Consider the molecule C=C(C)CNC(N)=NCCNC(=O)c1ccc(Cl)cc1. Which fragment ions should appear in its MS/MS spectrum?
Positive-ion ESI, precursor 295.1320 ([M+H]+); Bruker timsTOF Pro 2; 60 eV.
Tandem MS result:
{74.016, 3} {75.023, 6} {111.000, 100} {129.011, 2} {138.995, 99} {182.038, 5}
